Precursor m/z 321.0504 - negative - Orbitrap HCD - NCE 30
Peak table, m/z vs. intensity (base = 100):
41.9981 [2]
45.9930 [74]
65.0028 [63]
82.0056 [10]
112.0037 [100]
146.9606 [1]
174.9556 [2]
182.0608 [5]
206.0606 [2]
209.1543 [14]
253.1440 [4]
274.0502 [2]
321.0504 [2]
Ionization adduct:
[M-H]-
Composition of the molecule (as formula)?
C17H10N2O5
Putative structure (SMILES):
o1c2ccccc2c2ccc(NC(=O)c3ccc([N+](=O)[O-])o3)cc12
